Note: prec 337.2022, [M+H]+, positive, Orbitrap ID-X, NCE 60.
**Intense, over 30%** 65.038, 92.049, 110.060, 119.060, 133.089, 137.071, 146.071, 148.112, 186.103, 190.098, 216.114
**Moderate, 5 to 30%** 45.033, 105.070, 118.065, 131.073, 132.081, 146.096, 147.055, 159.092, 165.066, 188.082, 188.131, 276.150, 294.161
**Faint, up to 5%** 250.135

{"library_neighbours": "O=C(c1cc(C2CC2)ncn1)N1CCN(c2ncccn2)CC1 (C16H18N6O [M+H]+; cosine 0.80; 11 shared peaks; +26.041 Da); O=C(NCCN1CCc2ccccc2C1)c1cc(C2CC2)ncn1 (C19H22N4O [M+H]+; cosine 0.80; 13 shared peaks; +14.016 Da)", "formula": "C20H24N4O", "fragments": "190.098 C10H12N3O+, 146.071 C8H8N3+, 119.060 C7H7N2+", "smiles": "Cc1ccc(C)c(N2CCN(C(=O)c3cc(C4CC4)ncn3)CC2)c1"}
